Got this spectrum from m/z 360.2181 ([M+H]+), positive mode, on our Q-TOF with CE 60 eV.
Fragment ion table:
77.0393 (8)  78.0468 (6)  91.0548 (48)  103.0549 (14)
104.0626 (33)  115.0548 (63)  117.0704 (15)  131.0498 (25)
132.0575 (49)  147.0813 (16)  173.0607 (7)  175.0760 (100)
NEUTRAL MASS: 359.2097
FORMULA: C21H29NO4
GROUPS: amide; methoxy; benzene ring
SMILES: CCOC1CC(NC(=O)c2ccc(OC)c(C3CC3)c2)C12CCOCC2
NAME: 3-cyclopropyl-N-[(1R,3R)-3-ethoxy-7-oxaspiro[3.5]nonan-1-yl]-4-methoxybenzamide
